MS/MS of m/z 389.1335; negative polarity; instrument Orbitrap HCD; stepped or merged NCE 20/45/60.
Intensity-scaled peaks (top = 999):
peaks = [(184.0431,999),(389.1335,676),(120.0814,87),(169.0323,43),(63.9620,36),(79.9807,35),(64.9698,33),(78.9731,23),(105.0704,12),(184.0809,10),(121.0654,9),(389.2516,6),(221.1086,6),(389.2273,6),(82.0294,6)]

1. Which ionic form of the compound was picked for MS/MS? [M-H]-
2. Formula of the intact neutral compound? C20H23FN2O3S
3. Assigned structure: O=S(=O)(NCC1CC(=O)N(Cc2ccc(F)cc2)C1)c1ccc(C)cc1C
